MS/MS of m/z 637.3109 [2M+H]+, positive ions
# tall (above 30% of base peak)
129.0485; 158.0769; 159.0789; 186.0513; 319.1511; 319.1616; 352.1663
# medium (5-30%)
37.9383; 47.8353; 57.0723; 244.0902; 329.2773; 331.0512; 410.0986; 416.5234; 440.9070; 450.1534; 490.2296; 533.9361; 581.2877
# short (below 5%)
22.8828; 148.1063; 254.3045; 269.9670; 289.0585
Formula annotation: C16H22N4OS
Annotate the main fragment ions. 129.0485 C5H9N2S+
Propose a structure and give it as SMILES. Cc1ccccc1CCNC(=O)NCc1nnc(C(C)C)s1
Any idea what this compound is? 1-[2-(2-methylphenyl)ethyl]-3-{[5-(propan-2-yl)-1,3,4-thiadiazol-2-yl]methyl}urea
MS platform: Bruker timsTOF Pro 2
Which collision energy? 20/40/60 eV combined
CCS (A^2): 238.1
